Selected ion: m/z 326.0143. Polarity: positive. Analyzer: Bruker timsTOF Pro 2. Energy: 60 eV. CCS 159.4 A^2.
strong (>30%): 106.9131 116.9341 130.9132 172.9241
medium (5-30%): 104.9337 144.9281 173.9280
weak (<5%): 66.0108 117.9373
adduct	[M+H]+
formula	C12H12BrN3O3
groups	amide, pyrrolidine, furan, aryl bromide
smiles	c1coc(Br)c1C(=O)N1CCC(c2nc(C)no2)C1
